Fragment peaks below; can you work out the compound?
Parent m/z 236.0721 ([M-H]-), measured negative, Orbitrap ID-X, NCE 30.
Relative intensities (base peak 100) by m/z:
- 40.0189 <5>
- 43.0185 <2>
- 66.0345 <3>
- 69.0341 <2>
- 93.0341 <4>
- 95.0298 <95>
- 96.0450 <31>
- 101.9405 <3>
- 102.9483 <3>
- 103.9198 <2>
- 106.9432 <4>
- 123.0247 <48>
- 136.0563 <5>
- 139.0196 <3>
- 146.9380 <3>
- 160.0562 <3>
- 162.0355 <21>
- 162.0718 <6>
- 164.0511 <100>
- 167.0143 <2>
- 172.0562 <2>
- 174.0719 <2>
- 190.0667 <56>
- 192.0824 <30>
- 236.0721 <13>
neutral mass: 237.0801
precursor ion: C12H11FNO3-
fragments: 192.0824 C11H11FNO-, 190.0667 C11H9FNO-, 162.0718 C10H9FN-, 136.0563 C8H7FN-, 123.0247 C7H4FO-, 96.0450 C5H6NO-, 95.0298 C6H4F-, 40.0189 C2H2N-
neutral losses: CO2 (carbon dioxide) to 192.0824; CH2O2 (formic acid (or H2O + CO)) to 190.0667
formula: C12H12FNO3
rdbe: 7
groups: carboxylic acid; amide; benzene ring; pyrrolidine; aryl fluoride
smiles: c1cc(F)ccc1C(=O)N1CCCC1C(=O)O
